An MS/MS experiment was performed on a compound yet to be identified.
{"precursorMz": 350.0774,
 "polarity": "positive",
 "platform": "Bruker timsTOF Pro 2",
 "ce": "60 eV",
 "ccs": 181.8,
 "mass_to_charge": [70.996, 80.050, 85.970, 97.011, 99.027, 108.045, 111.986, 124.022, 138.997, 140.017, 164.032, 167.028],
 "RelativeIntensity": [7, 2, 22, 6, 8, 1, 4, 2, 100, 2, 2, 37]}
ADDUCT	[M+H]+
NEUTRAL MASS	349.0697
PRECURSOR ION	C16H14F2N3O2S+
FORMULA	C16H13F2N3O2S
RDBE	11
GROUPS	amide, benzene ring, thiazole, aryl fluoride
SMILES	O=C(Nc1nc(C2CC2)cs1)C(=O)N1CCc2c(F)cc(F)cc21
